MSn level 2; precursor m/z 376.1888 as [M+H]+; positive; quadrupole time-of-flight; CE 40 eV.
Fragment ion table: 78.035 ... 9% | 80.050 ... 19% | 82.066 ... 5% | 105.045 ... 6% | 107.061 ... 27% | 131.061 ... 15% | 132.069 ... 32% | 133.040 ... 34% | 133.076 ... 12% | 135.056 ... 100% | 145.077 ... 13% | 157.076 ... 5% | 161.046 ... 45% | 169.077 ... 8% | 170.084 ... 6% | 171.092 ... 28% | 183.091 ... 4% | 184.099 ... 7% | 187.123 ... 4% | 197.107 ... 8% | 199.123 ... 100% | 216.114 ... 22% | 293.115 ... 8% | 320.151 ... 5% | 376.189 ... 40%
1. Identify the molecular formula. C20H21N7O
2. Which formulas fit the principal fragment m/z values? 216.114 C12H14N3O+, 199.123 C13H15N2+, 171.092 C11H11N2+, 161.046 C7H5N4O+, 132.069 C8H8N2+
3. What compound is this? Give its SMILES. Cn1nnc2c(C(=O)N3CCC(Cc4nc5ccccc5[nH]4)CC3)ccnc21
